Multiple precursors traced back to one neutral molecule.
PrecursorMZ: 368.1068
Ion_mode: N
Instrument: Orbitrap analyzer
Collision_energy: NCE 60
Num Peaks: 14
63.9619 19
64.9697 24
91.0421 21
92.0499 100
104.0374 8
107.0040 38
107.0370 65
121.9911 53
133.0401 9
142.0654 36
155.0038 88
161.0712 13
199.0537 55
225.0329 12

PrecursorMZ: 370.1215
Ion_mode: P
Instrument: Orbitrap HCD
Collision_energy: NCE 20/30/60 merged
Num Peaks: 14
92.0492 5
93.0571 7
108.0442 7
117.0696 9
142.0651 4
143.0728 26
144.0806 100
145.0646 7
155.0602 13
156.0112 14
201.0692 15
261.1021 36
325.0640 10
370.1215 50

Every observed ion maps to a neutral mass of 369.1141 from 368.1068 as [M-H]-, 369.1142 from 370.1215 as [M+H]+.
FORMULA	C19H19N3O3S
FRAGMENTS	from the [M-H]- precursor, 199.0537 C8H11N2O2S-, 155.0038 C6H5NO2S-, 107.0040 C2H5NO2S-, 92.0499 C6H6N-, 64.9697 HO2S-
SMILES	CCNS(=O)(=O)c1ccc(NC(=O)Nc2cccc3ccccc23)cc1
NAME	N-ethyl-4-[(naphthalen-1-ylcarbamoyl)amino]benzenesulfonamide
